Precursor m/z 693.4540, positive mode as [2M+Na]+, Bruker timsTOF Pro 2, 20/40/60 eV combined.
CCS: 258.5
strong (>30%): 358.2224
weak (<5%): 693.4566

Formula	C17H29N5O2
Fragments	358.2224 C17H29N5NaO2+
Rdbe	6
